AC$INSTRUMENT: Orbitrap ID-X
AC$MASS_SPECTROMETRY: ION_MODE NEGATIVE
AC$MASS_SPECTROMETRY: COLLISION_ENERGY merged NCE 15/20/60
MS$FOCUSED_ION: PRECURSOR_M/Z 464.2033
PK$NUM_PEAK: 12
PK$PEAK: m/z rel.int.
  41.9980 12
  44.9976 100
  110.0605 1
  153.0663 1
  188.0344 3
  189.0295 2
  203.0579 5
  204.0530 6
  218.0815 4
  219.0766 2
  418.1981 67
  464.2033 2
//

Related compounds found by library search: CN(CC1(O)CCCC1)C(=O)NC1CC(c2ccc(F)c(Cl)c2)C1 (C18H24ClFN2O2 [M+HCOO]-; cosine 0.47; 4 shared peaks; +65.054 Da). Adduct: [M+HCOO]-. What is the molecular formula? C21H29N3O6. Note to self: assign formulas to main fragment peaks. 418.1981 C21H28N3O6-; 218.0815 C12H12NO3-; 44.9976 CHO2-; 41.9980 CNO-. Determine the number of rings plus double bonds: 9. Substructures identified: ester; lactam; methoxy; urea; benzene ring; piperidine. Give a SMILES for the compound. CCOC(=O)C1CCN(C(=O)NC2CC(=O)N(c3ccc(OC)c(OC)c3)C2)CC1.
